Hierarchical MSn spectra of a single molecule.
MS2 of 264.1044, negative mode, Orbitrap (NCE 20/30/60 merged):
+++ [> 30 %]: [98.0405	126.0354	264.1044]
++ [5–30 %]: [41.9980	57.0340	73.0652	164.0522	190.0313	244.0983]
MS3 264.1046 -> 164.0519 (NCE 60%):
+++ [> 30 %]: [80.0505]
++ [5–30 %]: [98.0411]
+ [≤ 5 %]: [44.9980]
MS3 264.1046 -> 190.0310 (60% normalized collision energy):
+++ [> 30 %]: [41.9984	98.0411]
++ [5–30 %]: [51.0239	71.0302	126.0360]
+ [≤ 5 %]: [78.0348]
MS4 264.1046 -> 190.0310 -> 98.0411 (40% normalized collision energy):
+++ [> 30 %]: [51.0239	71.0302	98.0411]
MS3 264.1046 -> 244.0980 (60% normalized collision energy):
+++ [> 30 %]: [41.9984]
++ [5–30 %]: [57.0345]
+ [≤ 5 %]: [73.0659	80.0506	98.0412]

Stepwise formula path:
C11H16F2NO4- -(FH)-> C11H15FNO4-
{"adduct": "[M-H]-", "formula": "C11H17F2NO4", "smiles": "CC(C)(C)OC(=O)N1CC(F)(F)CC1(C)C(=O)O"}
